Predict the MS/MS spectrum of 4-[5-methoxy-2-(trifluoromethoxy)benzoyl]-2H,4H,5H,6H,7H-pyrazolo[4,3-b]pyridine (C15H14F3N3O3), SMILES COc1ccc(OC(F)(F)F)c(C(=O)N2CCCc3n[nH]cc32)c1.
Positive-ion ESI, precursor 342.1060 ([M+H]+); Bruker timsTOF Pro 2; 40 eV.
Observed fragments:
219.0267/100 [C9H6F3O3+]; 153.0353/52; 125.0404/21; 172.0686/10; 95.0297/7; 110.0165/5; 77.0393/5; 228.0778/4
CCS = 175.8
